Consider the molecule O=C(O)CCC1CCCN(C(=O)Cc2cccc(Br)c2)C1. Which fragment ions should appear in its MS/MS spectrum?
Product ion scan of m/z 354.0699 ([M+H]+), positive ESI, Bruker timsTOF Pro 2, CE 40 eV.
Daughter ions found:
>30%: 96.081 [C6H10N+], 140.108 [C8H14NO+], 168.966 [C7H6Br+]. 5-30%: 158.119 [C8H16NO2+].
CCS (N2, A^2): 169.9
